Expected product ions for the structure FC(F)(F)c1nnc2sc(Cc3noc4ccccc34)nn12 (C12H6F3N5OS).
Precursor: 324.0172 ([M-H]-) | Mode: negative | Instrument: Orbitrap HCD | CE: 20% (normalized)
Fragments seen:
[57.975,405], [68.995,33], [81.975,38], [118.029,999], [138.970,32], [161.007,47], [166.976,258], [167.984,252], [192.979,113], [201.012,21], [204.979,158], [205.987,342], [229.018,70], [272.011,36]
